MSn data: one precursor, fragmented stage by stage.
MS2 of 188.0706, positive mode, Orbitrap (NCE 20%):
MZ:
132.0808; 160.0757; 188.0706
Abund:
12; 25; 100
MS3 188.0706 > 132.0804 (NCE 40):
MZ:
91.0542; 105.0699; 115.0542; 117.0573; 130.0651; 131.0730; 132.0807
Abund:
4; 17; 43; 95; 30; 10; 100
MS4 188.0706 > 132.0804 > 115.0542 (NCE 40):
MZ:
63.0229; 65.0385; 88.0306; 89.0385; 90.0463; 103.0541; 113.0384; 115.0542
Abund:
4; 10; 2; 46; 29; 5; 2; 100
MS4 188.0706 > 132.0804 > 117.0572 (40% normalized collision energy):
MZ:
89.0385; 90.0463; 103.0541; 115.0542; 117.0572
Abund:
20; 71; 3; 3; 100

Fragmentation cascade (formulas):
C11H10NO2+ -(C2O2)-> C9H10N+ -(H3N)-> C9H7+
C11H10NO2+ -(C2O2)-> C9H10N+ -(CH3)-> C8H7N+
1. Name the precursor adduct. [M+H-H2O]+
2. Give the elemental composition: C11H11NO3
3. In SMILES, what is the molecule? c1ccc2c(CO)cn(CC(=O)O)c2c1
